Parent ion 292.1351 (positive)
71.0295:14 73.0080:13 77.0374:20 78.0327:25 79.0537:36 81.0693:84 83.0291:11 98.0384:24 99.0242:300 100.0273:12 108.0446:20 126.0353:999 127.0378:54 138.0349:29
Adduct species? [M+H-H2O]+. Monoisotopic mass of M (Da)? 309.1376. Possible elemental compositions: C17H16FN5 (-1.9 ppm), C16H20FNO4 (+2.4 ppm), C14H22F3NOS (+3.1 ppm), C12H25ClN3O2P (+3.5 ppm), C12H19N7OS (+3.9 ppm); 29 CHNOPSFCl formulas within 10 ppm. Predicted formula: C16H20FNO4. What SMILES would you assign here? CCOc1ccc(NC(=O)C2CCCC(C(=O)O)C2)c(F)c1. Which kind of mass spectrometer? Bruker timsTOF Pro 2. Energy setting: 60 eV. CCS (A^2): 169.3.
